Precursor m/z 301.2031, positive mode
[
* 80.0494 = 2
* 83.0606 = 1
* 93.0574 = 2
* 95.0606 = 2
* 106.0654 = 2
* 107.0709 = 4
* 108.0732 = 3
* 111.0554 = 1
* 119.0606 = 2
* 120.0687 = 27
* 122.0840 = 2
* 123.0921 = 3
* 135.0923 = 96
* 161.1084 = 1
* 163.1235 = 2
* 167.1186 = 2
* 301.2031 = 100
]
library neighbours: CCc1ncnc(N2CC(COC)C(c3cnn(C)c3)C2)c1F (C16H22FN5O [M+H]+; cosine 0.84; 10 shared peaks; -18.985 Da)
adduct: [M+H]+
candidate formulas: C14H25FN4O2 (-1.1 ppm), C17H24N4O (+2.7 ppm), C15H29N2O2P (-2.8 ppm); 11 CHNOPSFCl formulas within 10 ppm
formula: C17H24N4O
fragments: 135.0923 C8H11N2+, 120.0687 C7H8N2+
rdbe: 8
smiles: CCc1cc(NCC2CCCOC2c2ccnn2C)ccn1
instrument: Bruker timsTOF Pro 2
collision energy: 20/40/60 eV combined
ccs: 171.6
